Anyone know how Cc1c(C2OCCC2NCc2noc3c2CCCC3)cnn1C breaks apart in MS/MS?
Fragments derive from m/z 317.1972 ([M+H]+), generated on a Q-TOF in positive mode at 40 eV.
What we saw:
[m/z = 109.0767 | intensity = 100 / m/z = 123.0924 | intensity = 66 / m/z = 133.0767 | intensity = 22 / m/z = 137.0717 | intensity = 22 / m/z = 150.1033 | intensity = 77 / m/z = 151.1111 | intensity = 59 / m/z = 165.1031 | intensity = 30 / m/z = 203.1187 | intensity = 24]
